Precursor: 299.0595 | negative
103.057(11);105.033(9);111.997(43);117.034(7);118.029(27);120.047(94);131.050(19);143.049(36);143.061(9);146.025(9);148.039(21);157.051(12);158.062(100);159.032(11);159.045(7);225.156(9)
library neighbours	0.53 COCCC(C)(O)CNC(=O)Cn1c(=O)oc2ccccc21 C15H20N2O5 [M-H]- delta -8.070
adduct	[M-H]-
candidate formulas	C16H13ClN2O2 (+0.7 ppm), C10H8N10S (+4.5 ppm), C9H7F3N8O (-9.0 ppm), C11H10F6N2O (-9.9 ppm); 56 CHNOPSFCl formulas within 10 ppm
formula	C16H13ClN2O2
smiles	C#CCOc1cccc(CNC(=O)c2ccncc2Cl)c1
name	3-chloro-N-{[3-(prop-2-yn-1-yloxy)phenyl]methyl}pyridine-4-carboxamide
instrument	Bruker timsTOF Pro 2
collision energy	40 eV
ccs	171.8
